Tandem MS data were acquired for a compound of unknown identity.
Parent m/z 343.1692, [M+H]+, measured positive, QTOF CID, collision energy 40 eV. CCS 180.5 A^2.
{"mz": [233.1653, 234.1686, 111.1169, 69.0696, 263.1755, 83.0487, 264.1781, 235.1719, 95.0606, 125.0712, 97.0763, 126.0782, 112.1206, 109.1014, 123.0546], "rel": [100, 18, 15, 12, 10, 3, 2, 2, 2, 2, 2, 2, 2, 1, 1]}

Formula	C16H26N2O4S
Smiles	CC1(C)CCC(c2nc(C3(S(C)(=O)=O)CCOCC3)no2)CC1
